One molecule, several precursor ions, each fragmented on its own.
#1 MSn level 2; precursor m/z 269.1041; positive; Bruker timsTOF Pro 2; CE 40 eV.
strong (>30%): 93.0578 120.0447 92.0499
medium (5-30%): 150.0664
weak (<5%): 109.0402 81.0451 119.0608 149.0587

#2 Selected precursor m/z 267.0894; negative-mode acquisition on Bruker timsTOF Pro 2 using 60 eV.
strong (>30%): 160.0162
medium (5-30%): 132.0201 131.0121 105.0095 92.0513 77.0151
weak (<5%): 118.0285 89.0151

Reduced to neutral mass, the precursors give 268.0968 from 269.1041 as [M+H]+, 268.0967 from 267.0894 as [M-H]-.
Question: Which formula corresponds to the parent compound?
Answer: C14H12N4O2
Question: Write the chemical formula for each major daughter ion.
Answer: from the [M+H]+ precursor, 150.0664 C7H8N3O+, 120.0447 C7H6NO+, 93.0578 C6H7N+, 92.0499 C6H6N+
Question: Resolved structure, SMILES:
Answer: Cc1noc2ncc(NC(=O)Cc3cccnc3)cc12
Question: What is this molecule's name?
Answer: N-{3-methyl-[1,2]oxazolo[5,4-b]pyridin-5-yl}-2-(pyridin-3-yl)acetamide
